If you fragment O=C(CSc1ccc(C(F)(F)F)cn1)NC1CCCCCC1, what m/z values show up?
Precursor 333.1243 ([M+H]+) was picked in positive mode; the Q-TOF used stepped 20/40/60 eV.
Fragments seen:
Peak: 333.1243 / 30 = C15H20F3N2OS+
Peak: 222.0011 / 55
Peak: 220.0045 / 999 = C8H5F3NOS+
Peak: 194.0055 / 47
Peak: 192.0095 / 945 = C7H5F3NS+
Peak: 148.0374 / 25 = C6H5F3N+
Peak: 146.0218 / 291 = C6H3F3N+
Peak: 126.0153 / 27 = C6H2F2N+
Peak: 114.1280 / 28 = C7H16N+
